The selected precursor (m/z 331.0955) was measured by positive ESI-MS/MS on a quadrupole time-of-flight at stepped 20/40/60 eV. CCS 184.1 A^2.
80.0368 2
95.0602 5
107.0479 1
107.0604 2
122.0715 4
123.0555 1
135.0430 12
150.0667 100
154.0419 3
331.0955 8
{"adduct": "[M+H]+", "formula": "C16H15ClN4O2", "rdbe": "11", "smiles": "CCc1ncc(NC(=O)C(=O)N2CCc3cc(Cl)ccc32)cn1"}
